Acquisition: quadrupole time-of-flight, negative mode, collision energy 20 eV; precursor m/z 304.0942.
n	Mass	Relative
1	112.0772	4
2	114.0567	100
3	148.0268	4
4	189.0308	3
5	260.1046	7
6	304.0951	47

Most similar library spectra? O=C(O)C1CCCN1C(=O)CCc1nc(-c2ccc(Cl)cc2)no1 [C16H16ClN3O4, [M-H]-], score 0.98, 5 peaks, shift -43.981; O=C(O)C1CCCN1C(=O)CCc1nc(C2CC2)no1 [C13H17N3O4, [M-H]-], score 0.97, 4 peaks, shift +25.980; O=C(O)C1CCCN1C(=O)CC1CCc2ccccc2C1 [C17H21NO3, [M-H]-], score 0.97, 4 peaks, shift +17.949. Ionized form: [M-H]-. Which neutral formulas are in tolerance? C14H15N3O5 (+1.0 ppm), C11H19ClF3NO3 (+3.0 ppm), C17H20ClNS (+3.2 ppm), C10H16F5N3S (+9.7 ppm); 45 CHNOPSFCl formulas within 10 ppm. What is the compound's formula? C14H15N3O5. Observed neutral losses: CO2 (carbon dioxide) to 260.1046. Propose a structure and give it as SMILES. c1(CCC(=O)N2CCCC2C(=O)O)nc(-c2ccoc2)no1.
